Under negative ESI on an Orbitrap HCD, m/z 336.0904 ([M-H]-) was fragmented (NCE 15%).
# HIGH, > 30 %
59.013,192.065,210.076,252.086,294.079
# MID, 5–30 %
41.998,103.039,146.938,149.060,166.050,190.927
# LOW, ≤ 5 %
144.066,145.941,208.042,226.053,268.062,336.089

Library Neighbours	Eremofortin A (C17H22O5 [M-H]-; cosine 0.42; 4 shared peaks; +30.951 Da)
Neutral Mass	337.0984
Candidate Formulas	C9H14ClF2N9O (-0.3 ppm), C19H16ClN3O (-1.5 ppm), C10H22Cl2FN3O4 (+1.6 ppm), C16H19NO5S (-2.1 ppm), C14H16ClF4N3 (+2.3 ppm); 36 CHNOPSFCl formulas within 5 ppm
Formula	C16H19NO5S
Fragments	294.079 C14H16NO4S-, 226.053 C10H12NO3S-, 210.076 C10H12NO4-, 208.042 C10H10NO2S-, 192.065 C10H10NO3-, 166.050 C8H8NO3-, 59.013 C2H3O2-, 41.998 CNO-
Smiles	CC(=O)OC(C)(C)C(=O)NCC(O)(c1ccco1)c1cccs1
